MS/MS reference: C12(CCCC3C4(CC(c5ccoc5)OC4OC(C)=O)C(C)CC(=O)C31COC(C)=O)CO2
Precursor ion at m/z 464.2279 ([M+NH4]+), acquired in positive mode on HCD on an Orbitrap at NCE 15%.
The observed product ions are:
163.075	7
281.154	10
297.149	53
299.164	10
309.149	18
327.159	100
357.169	10
387.180	14
